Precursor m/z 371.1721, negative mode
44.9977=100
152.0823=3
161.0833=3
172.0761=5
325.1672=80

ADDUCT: [M+HCOO]-
CANDIDATE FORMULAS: C15H26ClF3N2 (+0.7 ppm), C10H26N6O4S (+0.8 ppm), C18H22N4O2 (-1.2 ppm), C15H31FO2S2 (-3.2 ppm); 17 CHNOPSFCl formulas within 5 ppm
FORMULA: C18H22N4O2
SMILES: C1CC(NC(=O)c2cn(C)nc2CC)C(c2ccccc2)NC1=O
INSTRUMENT: Orbitrap ID-X
COLLISION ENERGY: NCE 20
